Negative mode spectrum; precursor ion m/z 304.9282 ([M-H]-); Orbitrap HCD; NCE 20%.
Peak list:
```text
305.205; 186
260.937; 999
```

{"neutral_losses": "CO2 (carbon dioxide) to 260.937", "formula": "C13H7BrO2S", "groups": "carboxylic acid; benzene ring; thiophene; aryl bromide", "smiles": "c12sc(C(=O)O)c(Br)c1ccc1ccccc12"}
